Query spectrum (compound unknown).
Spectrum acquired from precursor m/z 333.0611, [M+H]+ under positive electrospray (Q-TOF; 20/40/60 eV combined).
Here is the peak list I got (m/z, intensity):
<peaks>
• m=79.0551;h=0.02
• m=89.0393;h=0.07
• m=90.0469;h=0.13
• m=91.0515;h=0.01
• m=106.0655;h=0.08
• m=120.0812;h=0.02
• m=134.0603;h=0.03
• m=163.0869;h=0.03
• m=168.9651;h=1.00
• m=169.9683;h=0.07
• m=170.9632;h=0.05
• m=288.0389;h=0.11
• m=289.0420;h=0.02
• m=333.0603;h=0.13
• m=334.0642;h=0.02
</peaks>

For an [M+H]+ ion, the uncharged species has mass 333.0611 - 1.0073 = 332.0538 Da.
Allowing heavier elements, C16H17BrN2O fits at +4.2 ppm (RDBE 9).
With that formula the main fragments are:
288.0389 C15H15BrN+, loss of formamide (or NH3 + CO) (CH3NO)
168.9651 C7H6Br+, loss of C9H12N2O
106.0655 C7H8N+, loss of C9H10BrNO
90.0469 C7H6+, loss of C9H12BrN2O
89.0393 C7H5+, loss of C9H13BrN2O
Likely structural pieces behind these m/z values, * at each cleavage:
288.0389 *C(c1ccccc1)N(C)Cc1ccc(Br)cc1
168.9651 *Cc1ccc(Br)cc1
The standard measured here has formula C16H17BrN2O and structure CN(Cc1ccc(Br)cc1)C(C(N)=O)c1ccccc1.
